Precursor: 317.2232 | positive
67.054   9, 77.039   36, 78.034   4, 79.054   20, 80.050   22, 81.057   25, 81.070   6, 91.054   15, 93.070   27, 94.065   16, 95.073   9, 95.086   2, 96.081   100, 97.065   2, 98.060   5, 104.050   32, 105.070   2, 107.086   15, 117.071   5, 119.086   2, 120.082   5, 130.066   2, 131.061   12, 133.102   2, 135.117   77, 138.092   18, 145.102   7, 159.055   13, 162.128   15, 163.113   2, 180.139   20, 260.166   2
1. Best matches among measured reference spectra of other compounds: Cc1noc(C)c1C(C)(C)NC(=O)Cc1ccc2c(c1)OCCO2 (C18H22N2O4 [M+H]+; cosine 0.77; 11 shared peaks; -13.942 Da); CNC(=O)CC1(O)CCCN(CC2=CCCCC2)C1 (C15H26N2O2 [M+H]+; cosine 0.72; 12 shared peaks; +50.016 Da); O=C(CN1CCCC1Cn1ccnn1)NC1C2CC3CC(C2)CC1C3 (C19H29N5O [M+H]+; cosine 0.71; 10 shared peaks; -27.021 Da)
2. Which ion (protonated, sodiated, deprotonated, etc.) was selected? [M+H]+
3. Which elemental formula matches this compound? C19H28N2O2
4. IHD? 7
5. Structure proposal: C1C2CC3CC1CC(C2)C3C(=O)NC(C)(C)c1c(C)noc1C
6. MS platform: Bruker timsTOF Pro 2
7. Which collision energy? 60 eV
8. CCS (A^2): 181.4
